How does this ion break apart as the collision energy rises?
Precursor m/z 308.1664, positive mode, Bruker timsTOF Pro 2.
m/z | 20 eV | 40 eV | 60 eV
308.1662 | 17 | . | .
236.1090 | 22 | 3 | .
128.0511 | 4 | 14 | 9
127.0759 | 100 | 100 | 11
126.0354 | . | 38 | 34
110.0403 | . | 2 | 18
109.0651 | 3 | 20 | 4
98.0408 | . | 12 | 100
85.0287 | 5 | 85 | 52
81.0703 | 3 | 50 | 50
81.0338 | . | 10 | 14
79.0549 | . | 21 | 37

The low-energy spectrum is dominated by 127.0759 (C7H11O2+), the high-energy spectrum by 98.0408 (C5H5FN+).
ADDUCT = [M+H]+
FRAGMENTS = 236.1090 C13H15FNO2+, 128.0511 C6H7FNO+, 127.0759 C7H11O2+, 126.0354 C6H5FNO+, 110.0403 C6H5FN+, 109.0651 C7H9O+, 98.0408 C5H5FN+, 85.0287 C4H5O2+
FORMULA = C17H22FNO3
SMILES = O=C(CCC1CCCO1)Nc1ccc(F)cc1OCC1CC1
